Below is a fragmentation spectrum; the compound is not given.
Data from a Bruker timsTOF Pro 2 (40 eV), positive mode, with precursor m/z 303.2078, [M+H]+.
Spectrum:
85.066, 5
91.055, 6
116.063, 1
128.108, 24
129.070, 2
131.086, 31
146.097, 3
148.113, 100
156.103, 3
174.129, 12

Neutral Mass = 302.1994
Formula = C18H26N2O2
Rdbe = 7
Groups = amide, benzene ring, pyrrolidine
Smiles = CC(NC(=O)C(C)(C)C)C(=O)N1CCC(c2ccccc2)C1
